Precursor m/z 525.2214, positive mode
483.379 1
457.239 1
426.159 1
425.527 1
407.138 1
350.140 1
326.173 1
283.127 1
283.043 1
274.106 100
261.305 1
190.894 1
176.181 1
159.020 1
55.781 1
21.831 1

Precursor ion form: [2M+Na]+
Exact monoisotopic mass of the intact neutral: 251.1158
Molecular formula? C13H17NO4
Precursor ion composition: C26H34N2NaO8+
Suggested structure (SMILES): o1ccc(CC(=O)N2CCC(CC(=O)O)CC2)c1
MS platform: Bruker timsTOF Pro 2
Which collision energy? 40 eV
CCS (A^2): 210.2
